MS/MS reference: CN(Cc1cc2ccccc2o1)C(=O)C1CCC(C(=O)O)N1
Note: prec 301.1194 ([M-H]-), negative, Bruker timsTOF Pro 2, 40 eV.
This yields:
- +++, above 30% of base peak: 117.035 [C8H5O-] 133.066 [C9H9O-] 160.077 [C10H10NO-] 229.099 [C13H13N2O2-]
- ++, 5-30%: 84.046 [C4H6NO-] 93.034 [C6H5O-] 96.045 [C5H6NO-] 107.050 144.045 [C9H6NO-] 158.061 [C10H8NO-] 172.079 [C11H10NO-]
- +, below 5%: 95.063 [C5H7N2-] 162.093 [C10H12NO-] 173.061 [C11H9O2-]
CCS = 176.4
